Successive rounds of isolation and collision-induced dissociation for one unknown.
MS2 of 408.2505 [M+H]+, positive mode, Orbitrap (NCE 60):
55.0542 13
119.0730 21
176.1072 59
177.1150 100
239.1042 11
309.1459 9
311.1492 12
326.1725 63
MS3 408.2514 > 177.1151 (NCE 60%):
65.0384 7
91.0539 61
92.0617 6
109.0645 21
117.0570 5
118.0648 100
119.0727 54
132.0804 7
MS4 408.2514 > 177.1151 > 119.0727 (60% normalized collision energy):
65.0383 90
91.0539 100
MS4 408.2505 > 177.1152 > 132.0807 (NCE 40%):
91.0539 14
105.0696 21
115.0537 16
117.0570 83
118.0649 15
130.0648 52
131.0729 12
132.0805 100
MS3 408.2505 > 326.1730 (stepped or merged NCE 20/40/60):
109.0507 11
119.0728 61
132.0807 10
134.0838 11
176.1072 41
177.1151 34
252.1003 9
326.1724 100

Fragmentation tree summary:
C22H30N7O+ -(C11H15N6)-> C11H15NO+ -(C3H6O)-> C8H9N+
C22H30N7O+ -(C11H15N6)-> C11H15NO+ -(C2H5O)-> C9H10N+
C22H30N7O+ -(C6H10)-> C16H20N7O+
Neutral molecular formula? C22H29N7O
Ontology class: Organoheterocyclic compounds > Oxazinanes > Morpholines
Assigned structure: Cc1cc(N2CCOCC2)ccc1Nc1nc(NC2CCCCC2)c2[nH]cnc2n1
